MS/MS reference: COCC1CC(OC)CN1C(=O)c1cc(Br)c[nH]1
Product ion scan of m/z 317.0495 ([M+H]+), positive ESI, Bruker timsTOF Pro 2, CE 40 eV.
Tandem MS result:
67.0417;2 C4H5N+,
71.0488;12 C4H7O+,
74.0597;4 C3H8NO+,
80.0492;12 C5H6N+,
82.0650;78 C5H8N+,
114.0914;100 C6H12NO+,
143.9456;5 C4H3BrN+,
146.1178;88 C7H16NO2+,
171.9394;22 C5H3BrNO+,
175.0874;4 C10H11N2O+,
285.0238;3 C11H14BrN2O2+
CCS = 161.7
